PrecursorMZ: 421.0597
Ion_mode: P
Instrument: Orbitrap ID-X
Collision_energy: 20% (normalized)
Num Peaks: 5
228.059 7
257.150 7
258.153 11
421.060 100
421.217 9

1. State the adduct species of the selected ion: [M+H]+
2. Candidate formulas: C18H14F2N4O2S2 (-0.5 ppm), C17H10F2N4O7 (+1.6 ppm), C9H20ClF3N4O5S2 (+2.0 ppm), C21H13F4O3P (-3.4 ppm); 155 CHNOPSFCl formulas within 5 ppm
3. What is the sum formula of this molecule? C18H14F2N4O2S2
4. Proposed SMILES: c1c(F)cc(F)cc1S(=O)(=O)NCc1c(-c2ccccc2)nc2sc(C)nn12
5. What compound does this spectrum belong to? 3,5-DIFLUORO-N-({2-METHYL-6-PHENYLIMIDAZO[2,1-B][1,3,4]THIADIAZOL-5-YL}METHYL)BENZENE-1-SULFONAMIDE
